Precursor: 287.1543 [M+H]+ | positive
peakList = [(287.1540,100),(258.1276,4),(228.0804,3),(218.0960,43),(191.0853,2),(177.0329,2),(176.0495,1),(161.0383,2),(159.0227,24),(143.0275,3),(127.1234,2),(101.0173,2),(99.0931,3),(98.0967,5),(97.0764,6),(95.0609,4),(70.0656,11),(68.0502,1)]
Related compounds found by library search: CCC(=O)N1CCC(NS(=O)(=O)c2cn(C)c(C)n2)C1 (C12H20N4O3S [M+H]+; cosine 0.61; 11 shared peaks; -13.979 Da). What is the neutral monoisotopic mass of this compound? 286.1463. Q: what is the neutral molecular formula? C12H22N4O2S. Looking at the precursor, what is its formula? C12H23N4O2S+. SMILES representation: CCCN(C1CCNC1)S(=O)(=O)c1cn(C)c(C)n1. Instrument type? Bruker timsTOF Pro 2. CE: stepped 20/40/60 eV. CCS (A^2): 165.8.
